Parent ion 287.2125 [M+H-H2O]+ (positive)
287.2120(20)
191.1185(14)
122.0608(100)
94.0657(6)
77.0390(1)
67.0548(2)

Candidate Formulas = C11H28N8S (+0.1 ppm), C15H29FN2O3 (-1.4 ppm), C18H28N2O2 (+2.3 ppm), C11H25FN8O (+7.4 ppm), C13H26F2N6 (-9.6 ppm); 9 CHNOPSFCl formulas within 10 ppm
Formula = C18H28N2O2
Rdbe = 6
Smiles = Cc1ccc(C(=O)N2CCCC2C2CCCCC2(C)O)n1C
Name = 2-[1-(1,5-dimethyl-1H-pyrrole-2-carbonyl)pyrrolidin-2-yl]-1-methylcyclohexan-1-ol
Instrument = Bruker timsTOF Pro 2
Collision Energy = 20/40/60 eV combined
Ccs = 166.7
